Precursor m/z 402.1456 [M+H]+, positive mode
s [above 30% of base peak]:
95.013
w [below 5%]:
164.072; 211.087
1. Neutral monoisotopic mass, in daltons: 401.1376
2. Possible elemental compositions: C23H19N3O4 (+1.9 ppm), C17H27ClF3NO2S (-5.0 ppm), C11H23F4N3O8 (-9.5 ppm); 139 CHNOPSFCl formulas within 10 ppm
3. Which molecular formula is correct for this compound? C23H19N3O4
4. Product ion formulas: 211.087 C13H11N2O+, 95.013 C5H3O2+
5. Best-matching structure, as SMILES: O=C(Nc1ccc(-c2nc3ccccc3o2)cc1)C1CCCN1C(=O)c1ccco1
6. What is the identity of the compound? (2S)-N-[4-(1,3-benzoxazol-2-yl)phenyl]-1-(furan-2-carbonyl)pyrrolidine-2-carboxamide
7. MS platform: Bruker timsTOF Pro 2
8. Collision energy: 60 eV
9. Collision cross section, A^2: 204.3
